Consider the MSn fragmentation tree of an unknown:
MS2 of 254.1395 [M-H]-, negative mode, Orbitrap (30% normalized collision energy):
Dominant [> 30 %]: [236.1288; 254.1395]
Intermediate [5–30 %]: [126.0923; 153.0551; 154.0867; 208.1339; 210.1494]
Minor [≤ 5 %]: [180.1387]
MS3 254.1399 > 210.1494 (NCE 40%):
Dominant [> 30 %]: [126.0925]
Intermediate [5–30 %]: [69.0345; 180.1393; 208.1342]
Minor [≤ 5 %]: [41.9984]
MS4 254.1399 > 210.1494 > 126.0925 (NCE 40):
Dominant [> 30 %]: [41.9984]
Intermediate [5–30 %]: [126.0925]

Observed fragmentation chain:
C13H20NO4- -(CO2)-> C12H20NO2- -(C5H8O)-> C7H12NO-
Determine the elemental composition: C13H21NO4
2D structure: N(CC1(CO)CC1)C(=O)C1CCCC(C(=O)O)C1
